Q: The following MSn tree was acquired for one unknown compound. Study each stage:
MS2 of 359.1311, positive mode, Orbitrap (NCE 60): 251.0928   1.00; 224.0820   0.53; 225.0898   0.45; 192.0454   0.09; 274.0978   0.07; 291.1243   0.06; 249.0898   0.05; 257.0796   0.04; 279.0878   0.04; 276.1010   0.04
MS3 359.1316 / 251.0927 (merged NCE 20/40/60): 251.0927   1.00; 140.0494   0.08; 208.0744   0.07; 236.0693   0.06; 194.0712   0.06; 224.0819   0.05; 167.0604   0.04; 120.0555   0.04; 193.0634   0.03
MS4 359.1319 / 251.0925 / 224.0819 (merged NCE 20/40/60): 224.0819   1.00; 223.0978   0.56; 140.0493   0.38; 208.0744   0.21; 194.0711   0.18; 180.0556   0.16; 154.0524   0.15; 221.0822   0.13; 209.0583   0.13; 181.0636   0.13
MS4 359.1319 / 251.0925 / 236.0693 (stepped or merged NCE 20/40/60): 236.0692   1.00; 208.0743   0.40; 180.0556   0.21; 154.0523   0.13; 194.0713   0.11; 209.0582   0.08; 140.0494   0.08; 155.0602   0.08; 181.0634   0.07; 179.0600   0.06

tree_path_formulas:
C18H17F2N4O2+, minus C4H6F2O gives C14H11N4O+, minus CHN gives C13H10N3O+
C18H17F2N4O2+, minus C4H6F2O gives C14H11N4O+, minus CH3 gives C13H8N4O+
ADDUCT	[M+H]+
FORMULA	C18H16F2N4O2
SMILES	c1(=O)[nH]c2ncc(-c3cccc(C(=O)NC4(C(F)F)CC4)c3)cc2n1C
